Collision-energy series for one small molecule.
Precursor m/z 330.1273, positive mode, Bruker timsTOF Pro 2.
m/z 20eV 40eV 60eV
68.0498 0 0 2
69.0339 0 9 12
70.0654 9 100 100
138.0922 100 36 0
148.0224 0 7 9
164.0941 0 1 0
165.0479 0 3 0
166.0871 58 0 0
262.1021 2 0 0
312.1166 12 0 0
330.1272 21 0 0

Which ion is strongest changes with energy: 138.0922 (C8H12NO+) at the low end, 70.0654 (C4H8N+) at the high end.
- The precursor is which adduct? [M+H]+
- Product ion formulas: 312.1166 C17H18N3OS+, 166.0871 C9H12NO2+, 138.0922 C8H12NO+, 70.0654 C4H8N+, 69.0339 C4H5O+
- What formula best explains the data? C17H19N3O2S
- Compound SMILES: O=C(NCc1nc2ccccc2s1)C1CCCN1C(=O)C1CC1
